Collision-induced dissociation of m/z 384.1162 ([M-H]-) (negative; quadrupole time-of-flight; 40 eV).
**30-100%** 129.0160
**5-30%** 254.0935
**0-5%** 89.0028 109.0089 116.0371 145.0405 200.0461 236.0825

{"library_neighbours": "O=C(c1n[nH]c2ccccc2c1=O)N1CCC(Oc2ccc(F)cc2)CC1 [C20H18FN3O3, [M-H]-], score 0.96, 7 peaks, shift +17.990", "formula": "C20H17F2N3O3", "fragments": "254.0935 C14H12N3O2-; 200.0461 C10H6N3O2-; 129.0160 C6H3F2O-", "smiles": "O=C(c1n[nH]c2ccccc2c1=O)N1CCC(Oc2ccc(F)cc2F)CC1", "name": "3-[4-(2,4-difluorophenoxy)piperidine-1-carbonyl]-1,4-dihydrocinnolin-4-one"}
